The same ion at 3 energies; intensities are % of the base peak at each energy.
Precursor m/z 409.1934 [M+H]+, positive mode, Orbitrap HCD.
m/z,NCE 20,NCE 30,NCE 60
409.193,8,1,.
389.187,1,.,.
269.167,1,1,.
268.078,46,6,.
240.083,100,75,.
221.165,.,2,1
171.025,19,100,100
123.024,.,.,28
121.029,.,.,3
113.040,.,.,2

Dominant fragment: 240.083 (C12H12F2NO2+) at low energy, 171.025 (C8H5F2O2+) at high energy.
FRAGMENTS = 268.078 C13H12F2NO3+; 240.083 C12H12F2NO2+; 171.025 C8H5F2O2+; 123.024 C7H4FO+
FORMULA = C21H26F2N2O4
SMILES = O=C(C1CCCN1C(=O)c1ccccc1OC(F)F)N1CC(C2CCOCC2)C1
NAME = 1-[2-(difluoromethoxy)benzoyl]-2-[3-(oxan-4-yl)azetidine-1-carbonyl]pyrrolidine
